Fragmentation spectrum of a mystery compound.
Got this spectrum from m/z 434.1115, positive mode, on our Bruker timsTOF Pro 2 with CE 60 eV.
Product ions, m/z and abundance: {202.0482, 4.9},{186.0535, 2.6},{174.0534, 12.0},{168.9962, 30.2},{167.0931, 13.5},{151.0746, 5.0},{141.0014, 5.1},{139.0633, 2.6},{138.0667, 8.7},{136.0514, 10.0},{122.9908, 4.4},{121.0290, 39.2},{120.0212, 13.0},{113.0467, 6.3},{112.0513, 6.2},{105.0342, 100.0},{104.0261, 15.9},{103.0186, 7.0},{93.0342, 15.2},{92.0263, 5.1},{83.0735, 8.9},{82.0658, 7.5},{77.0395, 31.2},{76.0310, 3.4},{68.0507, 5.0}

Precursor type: [M+H]+. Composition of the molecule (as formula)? C16H18F3N5O4S. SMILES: O=C(NCC(F)(F)F)c1cccc(S(=O)(=O)N2CCCC(c3nc(=O)[nH][nH]3)C2)c1.
